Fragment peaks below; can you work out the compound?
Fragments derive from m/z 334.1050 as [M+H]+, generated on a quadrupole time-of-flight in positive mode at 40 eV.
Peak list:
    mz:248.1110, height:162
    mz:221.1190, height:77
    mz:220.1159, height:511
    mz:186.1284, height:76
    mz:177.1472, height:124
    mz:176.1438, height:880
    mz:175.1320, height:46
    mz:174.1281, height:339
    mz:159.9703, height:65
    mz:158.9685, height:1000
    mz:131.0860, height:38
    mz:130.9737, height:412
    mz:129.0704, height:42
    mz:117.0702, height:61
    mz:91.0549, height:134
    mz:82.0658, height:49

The [M+H]+ assignment implies a neutral mass of 334.1050 - 1.0073 = 333.0977 Da.
Filtering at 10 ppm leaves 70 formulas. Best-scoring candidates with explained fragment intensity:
C13H20FN3O2S2 -1.1 ppm, 85%
C16H19N3OS2 +2.3 ppm, 88%
C8H21ClN5O5P +2.5 ppm, 63%
C15H21ClFNO2S +3.5 ppm, 77%
Fragment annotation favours C16H19N3OS2, with a +2.3 ppm error and RDBE of 9.
Fragment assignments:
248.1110 C14H18NOS+, loss of C2H2N2S
220.1159 C13H18NS+, loss of C3H2N2OS
186.1284 C13H16N+, loss of C3H4N2OS2
176.1438 C12H18N+, loss of C4H2N2OS2
174.1281 C12H16N+, loss of C4H4N2OS2
158.9685 C4H3N2OS2+, loss of C12H17N
130.9737 C3H3N2S2+, loss of C13H17NO
117.0702 C9H9+, loss of C7H11N3OS2
91.0549 C7H7+, loss of C9H13N3OS2; benzyl/tropylium
Fragmentation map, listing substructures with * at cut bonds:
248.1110 *SCC(=O)N1CCC(Cc2ccccc2)CC1
176.1438 *N1CCC(Cc2ccccc2)CC1
174.1281 *N1CCC(Cc2ccccc2)CC1
158.9685 *C(=O)CSc1nncs1
Pretty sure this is O=C(CSc1nncs1)N1CCC(Cc2ccccc2)CC1 - formula checks out as C16H19N3OS2.
